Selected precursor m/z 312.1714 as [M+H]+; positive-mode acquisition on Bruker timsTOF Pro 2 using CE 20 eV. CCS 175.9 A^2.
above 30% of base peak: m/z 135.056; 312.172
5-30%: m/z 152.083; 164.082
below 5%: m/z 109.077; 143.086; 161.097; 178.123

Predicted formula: C18H21N3O2. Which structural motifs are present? urea; benzene ring; pyridine. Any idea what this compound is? 1-(6-methylpyridin-3-yl)-3-{[(2S,3R)-2-phenyloxolan-3-yl]methyl}urea. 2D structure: Cc1ccc(NC(=O)NCC2CCOC2c2ccccc2)cn1.
